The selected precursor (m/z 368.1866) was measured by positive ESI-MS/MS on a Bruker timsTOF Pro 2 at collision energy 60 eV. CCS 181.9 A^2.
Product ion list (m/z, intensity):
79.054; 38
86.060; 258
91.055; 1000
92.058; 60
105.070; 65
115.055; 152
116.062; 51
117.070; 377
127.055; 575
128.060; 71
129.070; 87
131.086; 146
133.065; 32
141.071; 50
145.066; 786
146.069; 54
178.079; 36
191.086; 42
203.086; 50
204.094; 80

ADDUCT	[M+H]+
CANDIDATE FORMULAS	C16H31Cl2N3O2 (0.0 ppm), C22H25NO4 (+2.6 ppm), C12H27Cl2N9 (+7.3 ppm), C18H21N7O2 (+9.9 ppm); 53 CHNOPSFCl formulas within 10 ppm
FORMULA	C22H25NO4
FRAGMENTS	145.066 C10H9O+, 127.055 C10H7+, 91.055 C7H7+
SMILES	O=C(O)C1COCCN1C(=O)CC(Cc1ccccc1)Cc1ccccc1
